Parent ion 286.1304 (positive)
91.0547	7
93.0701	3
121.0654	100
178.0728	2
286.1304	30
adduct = [M+H]+
neutral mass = 285.1226
formula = C14H15N5O2
fragments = 121.0654 C8H9O+; 91.0547 C7H7+
diagnostic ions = 91.0547 = benzyl/tropylium
groups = methoxy, benzene ring, pyrazole, pyrimidine
smiles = COc1ccccc1CN(C)c1nc(=O)c2cn[nH]c2[nH]1
instrument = Bruker timsTOF Pro 2
collision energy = 20 eV
ccs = 162.8
